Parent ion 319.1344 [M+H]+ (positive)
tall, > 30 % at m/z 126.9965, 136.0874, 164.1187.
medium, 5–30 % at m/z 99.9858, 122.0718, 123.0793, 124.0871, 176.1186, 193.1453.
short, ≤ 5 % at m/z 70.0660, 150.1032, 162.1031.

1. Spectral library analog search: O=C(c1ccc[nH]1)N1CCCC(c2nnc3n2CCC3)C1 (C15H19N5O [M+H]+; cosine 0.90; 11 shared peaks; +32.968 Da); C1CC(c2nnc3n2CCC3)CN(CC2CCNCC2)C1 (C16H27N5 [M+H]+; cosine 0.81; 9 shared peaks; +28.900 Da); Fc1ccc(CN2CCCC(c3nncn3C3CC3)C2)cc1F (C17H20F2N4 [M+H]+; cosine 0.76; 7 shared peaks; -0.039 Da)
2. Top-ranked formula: C14H18N6OS
3. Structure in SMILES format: c1(C2CCCN(C(=O)Nc3nccs3)C2)nnc2n1CCC2
4. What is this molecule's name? 3-{5H,6H,7H-pyrrolo[2,1-c][1,2,4]triazol-3-yl}-N-(1,3-thiazol-2-yl)piperidine-1-carboxamide
5. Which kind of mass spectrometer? Bruker timsTOF Pro 2
6. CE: 60 eV
7. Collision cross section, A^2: 172.1
